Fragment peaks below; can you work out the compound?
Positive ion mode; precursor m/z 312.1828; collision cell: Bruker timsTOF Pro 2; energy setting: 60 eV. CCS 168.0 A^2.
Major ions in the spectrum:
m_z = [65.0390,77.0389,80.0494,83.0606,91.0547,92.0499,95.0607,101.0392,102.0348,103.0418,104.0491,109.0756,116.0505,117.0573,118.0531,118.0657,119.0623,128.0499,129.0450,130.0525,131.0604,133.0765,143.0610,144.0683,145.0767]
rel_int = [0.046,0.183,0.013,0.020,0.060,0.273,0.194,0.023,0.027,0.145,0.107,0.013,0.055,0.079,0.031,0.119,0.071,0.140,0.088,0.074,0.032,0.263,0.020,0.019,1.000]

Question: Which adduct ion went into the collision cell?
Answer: [M+H]+
Question: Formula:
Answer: C17H21N5O
Question: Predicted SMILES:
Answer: Cn1nccc1C1OCCC1NCc1nc2ccccc2n1C
